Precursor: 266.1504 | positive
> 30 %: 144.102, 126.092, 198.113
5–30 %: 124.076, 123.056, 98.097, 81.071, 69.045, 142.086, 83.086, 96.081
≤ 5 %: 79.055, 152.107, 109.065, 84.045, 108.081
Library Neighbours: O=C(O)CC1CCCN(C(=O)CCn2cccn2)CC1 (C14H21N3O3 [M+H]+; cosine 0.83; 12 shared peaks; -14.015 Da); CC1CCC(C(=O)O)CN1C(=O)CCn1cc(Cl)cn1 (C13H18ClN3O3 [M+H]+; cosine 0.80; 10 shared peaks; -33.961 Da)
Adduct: [M+H]+
Formula: C13H19N3O3
Fragments: 198.113 C10H16NO3+, 144.102 C7H14NO2+, 126.092 C7H12NO+, 124.076 C7H10NO+, 123.056 C6H7N2O+, 98.097 C6H12N+, 81.071 C6H9+, 69.045 C3H5N2+
Groups: carboxylic acid; amide; piperidine; pyrazole
Name: rac-(2R,4R)-2-methyl-1-[3-(1H-pyrazol-1-yl)propanoyl]piperidine-4-carboxylic acid
Smiles: CC1CC(C(=O)O)CCN1C(=O)CCn1cccn1
Instrument: Bruker timsTOF Pro 2
Collision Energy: 40 eV
Ccs: 161.6
